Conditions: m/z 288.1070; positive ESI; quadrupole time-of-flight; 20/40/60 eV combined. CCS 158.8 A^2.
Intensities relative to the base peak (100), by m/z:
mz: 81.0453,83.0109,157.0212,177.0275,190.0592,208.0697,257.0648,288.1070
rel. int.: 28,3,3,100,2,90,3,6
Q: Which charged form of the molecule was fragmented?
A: [M+H]+
Q: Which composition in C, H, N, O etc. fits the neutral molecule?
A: C11H12F3N5O
Q: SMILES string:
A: CN(Cc1cc[nH]n1)C(=O)c1ccn(CC(F)(F)F)n1
